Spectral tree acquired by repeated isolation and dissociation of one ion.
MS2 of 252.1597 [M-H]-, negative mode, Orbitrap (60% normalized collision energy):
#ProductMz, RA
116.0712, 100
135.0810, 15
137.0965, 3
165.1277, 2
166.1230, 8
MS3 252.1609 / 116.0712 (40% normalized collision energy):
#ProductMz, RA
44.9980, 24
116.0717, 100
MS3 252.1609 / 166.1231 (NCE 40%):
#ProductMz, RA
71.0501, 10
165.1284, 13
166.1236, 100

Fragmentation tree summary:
C14H22NO3-, minus C9H12O gives C5H10NO2-
C14H22NO3-, minus C4H6O2 gives C10H16NO-
{"formula": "C14H23NO3", "smiles": "O=C(O)C(CC)N(C)C(=O)CC1CC2CCC1C2"}
